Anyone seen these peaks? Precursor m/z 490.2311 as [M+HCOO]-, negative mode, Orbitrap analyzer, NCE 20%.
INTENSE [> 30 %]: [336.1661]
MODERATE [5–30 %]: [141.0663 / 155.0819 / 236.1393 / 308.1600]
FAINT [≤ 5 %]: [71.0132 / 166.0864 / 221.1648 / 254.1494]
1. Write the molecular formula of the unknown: C22H31N5O5
2. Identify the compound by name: Z-Lvg-chn2
3. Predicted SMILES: CC(C)CC(NC(=O)OCc1ccccc1)C(=O)NC(C(=O)NCC(=O)C=[N+]=[N-])C(C)C
